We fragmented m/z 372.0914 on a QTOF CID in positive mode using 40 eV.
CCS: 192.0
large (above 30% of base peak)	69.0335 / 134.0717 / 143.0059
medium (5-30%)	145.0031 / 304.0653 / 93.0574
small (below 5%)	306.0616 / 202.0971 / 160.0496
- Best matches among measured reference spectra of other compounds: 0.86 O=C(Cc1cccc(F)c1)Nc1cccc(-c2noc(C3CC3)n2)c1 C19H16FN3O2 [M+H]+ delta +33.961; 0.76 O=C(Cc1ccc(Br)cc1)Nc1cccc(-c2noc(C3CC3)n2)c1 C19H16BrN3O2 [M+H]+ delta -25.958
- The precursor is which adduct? [M+H]+
- What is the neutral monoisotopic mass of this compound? 371.0837
- Assigned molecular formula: C19H15ClFN3O2
- Which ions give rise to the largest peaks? 304.0653 C15H12ClFN3O+, 143.0059 C7H5ClF+, 134.0717 C7H8N3+
- Structure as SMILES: c1c(NC(=O)Cc2c(F)cccc2Cl)cccc1-c1noc(C2CC2)n1
- Molecule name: 2-(2-chloro-6-fluorophenyl)-N-[3-(5-cyclopropyl-1,2,4-oxadiazol-3-yl)phenyl]acetamide
